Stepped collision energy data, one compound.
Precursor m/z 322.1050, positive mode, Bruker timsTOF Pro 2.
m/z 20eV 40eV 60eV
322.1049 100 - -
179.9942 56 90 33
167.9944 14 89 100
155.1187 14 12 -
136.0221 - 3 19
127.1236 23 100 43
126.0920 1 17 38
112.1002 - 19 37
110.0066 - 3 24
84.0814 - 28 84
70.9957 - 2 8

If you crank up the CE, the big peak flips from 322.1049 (C15H20N3OS2+) to 167.9944 (C7H6NS2+).
Question: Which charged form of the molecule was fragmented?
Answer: [M+H]+
Question: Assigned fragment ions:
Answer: 179.9942 C8H6NS2+, 167.9944 C7H6NS2+, 155.1187 C8H15N2O+, 136.0221 C7H6NS+, 127.1236 C7H15N2+, 126.0920 C7H12NO+, 112.1002 C6H12N2+, 110.0066 C5H4NS+
Question: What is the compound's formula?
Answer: C15H19N3OS2
Question: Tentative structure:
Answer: CN1CCN(Cc2cnc(-c3cccs3)s2)C(C)(C)C1=O
